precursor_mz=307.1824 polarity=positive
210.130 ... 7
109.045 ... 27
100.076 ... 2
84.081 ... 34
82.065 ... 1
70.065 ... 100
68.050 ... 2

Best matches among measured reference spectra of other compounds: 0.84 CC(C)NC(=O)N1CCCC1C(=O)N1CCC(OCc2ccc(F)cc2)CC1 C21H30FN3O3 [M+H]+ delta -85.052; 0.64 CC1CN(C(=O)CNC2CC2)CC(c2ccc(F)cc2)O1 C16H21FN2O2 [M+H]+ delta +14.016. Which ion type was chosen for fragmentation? [M+H]+. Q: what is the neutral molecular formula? C17H23FN2O2. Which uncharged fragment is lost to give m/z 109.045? C10H18N2O2. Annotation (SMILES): O=C(C1CCCN1)N1CCC(OCc2ccccc2F)CC1. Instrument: Bruker timsTOF Pro 2. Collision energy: 40 eV. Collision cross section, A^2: 164.2.
